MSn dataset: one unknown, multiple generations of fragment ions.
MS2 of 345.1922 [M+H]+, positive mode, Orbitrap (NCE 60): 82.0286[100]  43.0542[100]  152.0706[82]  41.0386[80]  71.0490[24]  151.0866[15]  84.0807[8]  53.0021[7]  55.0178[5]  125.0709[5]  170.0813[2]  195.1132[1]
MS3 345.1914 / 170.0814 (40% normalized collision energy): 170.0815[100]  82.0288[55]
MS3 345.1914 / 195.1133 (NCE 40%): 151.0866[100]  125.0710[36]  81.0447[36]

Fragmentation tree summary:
C18H25N4O3+, minus C8H10N2O gives C10H15N2O2+
Q: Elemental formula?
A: C18H24N4O3
Q: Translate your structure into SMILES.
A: COc1ccnc(N2CCN(C(=O)c3c(C)noc3C(C)C)CC2)c1
